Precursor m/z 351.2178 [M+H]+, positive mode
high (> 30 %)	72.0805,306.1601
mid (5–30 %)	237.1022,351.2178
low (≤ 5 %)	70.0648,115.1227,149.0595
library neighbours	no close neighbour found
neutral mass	350.2107
candidate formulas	C21H26N4O (-0.4 ppm), C13H30N6O3S (+1.5 ppm), C18H27FN4O2 (-3.7 ppm), C18H32F2O2S (+4.0 ppm); 13 CHNOPSFCl formulas within 5 ppm
formula	C21H26N4O
fragments	306.1601 C19H20N3O+; 237.1022 C15H13N2O+; 72.0805 C4H10N+
groups	methoxy, tertiary amine, benzene ring, pyrimidine
name	N-[2-(DIMETHYLAMINO)ETHYL]-N-ETHYL-2-(4-METHOXYPHENYL)QUINAZOLIN-4-AMINE
smiles	CCN(CCN(C)C)c1nc(-c2ccc(OC)cc2)nc2ccccc12
instrument	Orbitrap ID-X
collision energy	30% (normalized)
